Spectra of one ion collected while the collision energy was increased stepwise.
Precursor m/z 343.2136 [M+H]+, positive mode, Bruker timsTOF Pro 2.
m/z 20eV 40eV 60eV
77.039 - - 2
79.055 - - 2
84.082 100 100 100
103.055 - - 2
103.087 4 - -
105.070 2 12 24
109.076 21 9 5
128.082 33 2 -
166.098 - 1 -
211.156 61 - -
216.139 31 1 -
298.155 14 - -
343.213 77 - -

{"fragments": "298.155 C17H20N3O2+; 216.139 C14H18NO+; 211.156 C10H19N4O+; 128.082 C5H10N3O+; 109.076 C6H9N2+; 105.070 C8H9+; 84.082 C5H10N+", "formula": "C19H26N4O2", "smiles": "Cc1ccccc1CC(=O)N1CCCCC1c1nnc(CN(C)C)o1"}
